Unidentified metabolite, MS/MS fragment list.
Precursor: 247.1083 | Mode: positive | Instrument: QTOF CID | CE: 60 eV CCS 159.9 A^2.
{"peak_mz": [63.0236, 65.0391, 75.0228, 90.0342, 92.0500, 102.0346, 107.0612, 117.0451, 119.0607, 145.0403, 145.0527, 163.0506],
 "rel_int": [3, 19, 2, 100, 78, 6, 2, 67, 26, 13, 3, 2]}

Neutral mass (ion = [M+H]+): 247.1083 - 1.0073 = 246.1010 Da.
16 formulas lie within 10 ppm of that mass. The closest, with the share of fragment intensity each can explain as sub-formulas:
C13H14N2O3 +2.4 ppm, 98%
C11H16F2N2S +3.2 ppm, 70%
C7H15N6O2P +6.6 ppm, 79%
C11H11FN6 -7.7 ppm, 93%
With C13H14N2O3, the peak at m/z 163.0506 becomes C8H7N2O2+; with C11H11FN6 it stays unassigned.
Chosen: C13H14N2O3. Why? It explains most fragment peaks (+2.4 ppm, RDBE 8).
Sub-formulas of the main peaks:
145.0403 C8H5N2O+, loss of C5H10O2
119.0607 C7H7N2+, loss of C6H8O3
117.0451 C7H5N2+, loss of C6H10O3
102.0346 C7H4N+, loss of C6H11NO3
65.0391 C5H5+, loss of C8H10N2O3
Formula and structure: C13H14N2O3; O=C(OCC1CCCO1)c1cccc2[nH]ncc12
Remember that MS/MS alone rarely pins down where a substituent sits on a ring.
